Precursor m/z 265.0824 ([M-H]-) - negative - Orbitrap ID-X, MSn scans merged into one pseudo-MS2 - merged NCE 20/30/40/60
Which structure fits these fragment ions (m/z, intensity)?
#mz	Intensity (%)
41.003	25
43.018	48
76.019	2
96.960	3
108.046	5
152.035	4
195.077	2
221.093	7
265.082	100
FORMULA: C12H14N2O5
SMILES: C1CN(C(=O)c2ccc(OC)nc2)CC(C(=O)O)O1
